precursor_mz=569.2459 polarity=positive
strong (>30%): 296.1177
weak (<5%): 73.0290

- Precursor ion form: [2M+Na]+
- Neutral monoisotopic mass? 273.1277
- Molecular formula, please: C15H16FN3O
- Which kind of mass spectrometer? Bruker timsTOF Pro 2
- CE: 60 eV
- CCS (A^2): 224.2
